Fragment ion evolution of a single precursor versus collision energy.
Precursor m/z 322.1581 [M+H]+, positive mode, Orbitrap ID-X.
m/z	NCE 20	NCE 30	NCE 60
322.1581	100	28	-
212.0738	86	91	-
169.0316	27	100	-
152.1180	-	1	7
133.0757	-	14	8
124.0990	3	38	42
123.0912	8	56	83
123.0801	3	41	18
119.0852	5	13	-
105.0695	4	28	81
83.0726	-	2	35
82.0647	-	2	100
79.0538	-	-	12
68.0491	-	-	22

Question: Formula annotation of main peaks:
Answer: 212.0738 C10H14NO2S+, 169.0316 C8H9O2S+, 133.0757 C8H9N2+, 124.0990 C7H12N2+, 123.0912 C7H11N2+, 105.0695 C8H9+
Question: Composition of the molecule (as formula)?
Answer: C16H23N3O2S
Question: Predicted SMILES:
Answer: Cc1ccc(C)cc1S(=O)(=O)N(C)Cc1c(C)nn(C)c1C
